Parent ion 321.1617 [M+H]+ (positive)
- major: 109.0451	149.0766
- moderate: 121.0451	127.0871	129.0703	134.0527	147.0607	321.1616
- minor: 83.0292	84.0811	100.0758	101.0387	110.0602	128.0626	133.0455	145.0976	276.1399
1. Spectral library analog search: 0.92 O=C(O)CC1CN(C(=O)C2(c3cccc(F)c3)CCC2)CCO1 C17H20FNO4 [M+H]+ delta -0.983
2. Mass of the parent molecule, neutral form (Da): 320.1536
3. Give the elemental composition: C17H21FN2O3
4. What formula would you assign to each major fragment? 149.0766 C10H10F+; 134.0527 C9H7F+; 127.0871 C6H11N2O+; 121.0451 C8H6F+; 109.0451 C7H6F+
5. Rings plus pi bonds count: 8
6. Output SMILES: O=C(N)C1(O)CCCN(C(=O)C2(c3cccc(F)c3)CCC2)C1
7. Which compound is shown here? 1-[1-(3-fluorophenyl)cyclobutanecarbonyl]-3-hydroxypiperidine-3-carboxamide
8. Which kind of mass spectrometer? Bruker timsTOF Pro 2
9. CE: 20/40/60 eV combined
10. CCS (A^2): 169.5
